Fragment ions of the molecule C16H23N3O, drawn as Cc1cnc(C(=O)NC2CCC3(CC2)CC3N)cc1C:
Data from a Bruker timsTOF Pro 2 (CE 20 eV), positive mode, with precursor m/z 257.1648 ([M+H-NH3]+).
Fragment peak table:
79.0542 / 53.4; 105.0692 / 3.9; 106.0651 / 2.1; 107.0861 / 100.0; 134.0599 / 32.0; 135.0676 / 2.0; 151.0861 / 48.7; 163.0858 / 5.2; 257.1656 / 64.0
